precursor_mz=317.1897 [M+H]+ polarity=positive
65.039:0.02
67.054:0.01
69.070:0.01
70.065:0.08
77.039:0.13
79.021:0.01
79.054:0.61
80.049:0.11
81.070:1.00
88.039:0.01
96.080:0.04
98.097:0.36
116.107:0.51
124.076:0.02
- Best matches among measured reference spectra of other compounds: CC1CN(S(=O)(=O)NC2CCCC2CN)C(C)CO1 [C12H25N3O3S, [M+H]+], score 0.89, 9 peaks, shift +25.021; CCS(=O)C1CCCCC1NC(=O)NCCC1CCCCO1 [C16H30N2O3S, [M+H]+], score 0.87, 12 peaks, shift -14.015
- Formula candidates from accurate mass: C15H28N2O3S (+1.1 ppm), C15H26ClFN4 (-1.8 ppm), C20H25FO2 (-4.5 ppm), C12H26F2N2O5 (+4.6 ppm), C11H24N8OS (+9.6 ppm); 21 CHNOPSFCl formulas within 10 ppm
- Molecular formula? C15H28N2O3S
- Annotated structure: N1(C(=O)NC2CCCCC2S(=O)CC)CCCC(CO)C1
- MS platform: Bruker timsTOF Pro 2
- Which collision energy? 60 eV
- Collision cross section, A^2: 171.1
